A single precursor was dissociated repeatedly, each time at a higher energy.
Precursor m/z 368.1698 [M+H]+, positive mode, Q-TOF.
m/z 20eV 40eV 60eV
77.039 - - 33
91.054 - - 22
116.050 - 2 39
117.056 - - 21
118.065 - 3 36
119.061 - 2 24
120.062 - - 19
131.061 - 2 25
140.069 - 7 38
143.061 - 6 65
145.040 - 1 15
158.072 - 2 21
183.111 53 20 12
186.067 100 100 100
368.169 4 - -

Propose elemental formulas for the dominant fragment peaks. 186.067 C10H8N3O+, 183.111 C7H14F3N2+, 158.072 C9H8N3+, 143.061 C9H7N2+, 140.069 C5H9F3N+, 120.062 C5H8F2N+, 77.039 C6H5+. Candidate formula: C17H20F3N5O. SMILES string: C1CN(C(=O)Nc2ccn(-c3ccccc3)n2)CCN1C(C)C(F)(F)F. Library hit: N-(1-phenyl-1H-pyrazol-3-yl)-4-(1,1,1-trifluoropropan-2-yl)piperazine-1-carboxamide.
